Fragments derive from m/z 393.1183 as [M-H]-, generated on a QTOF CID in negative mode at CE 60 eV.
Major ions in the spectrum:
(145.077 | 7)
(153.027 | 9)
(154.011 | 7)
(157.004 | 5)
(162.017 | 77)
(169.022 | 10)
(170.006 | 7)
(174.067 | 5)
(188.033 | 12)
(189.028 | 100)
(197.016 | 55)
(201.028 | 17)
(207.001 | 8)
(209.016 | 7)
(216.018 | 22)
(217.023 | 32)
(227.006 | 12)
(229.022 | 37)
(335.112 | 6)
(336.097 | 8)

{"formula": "C18H17F3N4O3", "smiles": "Cc1ncc(C(=O)Nc2cc(C(F)(F)F)cc3c2OCC(=O)N3)c(C(C)C)n1"}
